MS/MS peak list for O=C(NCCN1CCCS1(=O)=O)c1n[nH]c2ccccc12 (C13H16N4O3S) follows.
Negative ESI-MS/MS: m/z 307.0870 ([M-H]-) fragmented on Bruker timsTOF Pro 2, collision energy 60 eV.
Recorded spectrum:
64.970 (10, HO2S-), 91.981 (15, CH2NO2S-), 117.046 (100, C7H5N2-), 120.009 (2), 120.013 (7, C3H6NO2S-), 142.041 (23, C8H4N3-), 156.057 (3, C9H6N3-)
CCS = 178.3
